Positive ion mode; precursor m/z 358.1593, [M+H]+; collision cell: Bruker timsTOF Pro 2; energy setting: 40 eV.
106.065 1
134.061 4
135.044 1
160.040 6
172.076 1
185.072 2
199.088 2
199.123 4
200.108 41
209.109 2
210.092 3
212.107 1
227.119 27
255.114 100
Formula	C19H23N3O2S
Fragments	255.114 C15H15N2O2+, 227.119 C14H15N2O+, 200.108 C13H14NO+
Rdbe	10
Smiles	C1CCCC1(C#N)C(=O)Nc1cccc(C(=O)N2CCSCC2)c1C
